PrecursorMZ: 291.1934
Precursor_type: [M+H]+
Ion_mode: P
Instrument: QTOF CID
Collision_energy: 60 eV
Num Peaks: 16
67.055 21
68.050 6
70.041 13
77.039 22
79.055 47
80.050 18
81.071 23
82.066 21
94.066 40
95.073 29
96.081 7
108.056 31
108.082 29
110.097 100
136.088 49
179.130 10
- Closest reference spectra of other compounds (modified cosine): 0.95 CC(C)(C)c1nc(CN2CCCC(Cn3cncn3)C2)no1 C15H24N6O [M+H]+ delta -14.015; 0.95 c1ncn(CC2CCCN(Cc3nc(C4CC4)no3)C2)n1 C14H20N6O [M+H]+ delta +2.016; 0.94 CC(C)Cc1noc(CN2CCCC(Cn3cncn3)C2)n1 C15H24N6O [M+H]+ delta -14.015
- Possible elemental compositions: C14H22N6O (+2.1 ppm), C19H24F2 (+5.2 ppm), C16H28F2S (-6.4 ppm), C9H22F4N6 (+6.6 ppm), C13H26N2O5 (+6.7 ppm); 13 CHNOPSFCl formulas within 10 ppm
- Predicted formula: C14H22N6O
- Formula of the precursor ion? C14H23N6O+
- Lost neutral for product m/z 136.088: C7H13N3O
- Structure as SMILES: CCCc1nc(CN2CCCC(Cn3cncn3)C2)no1
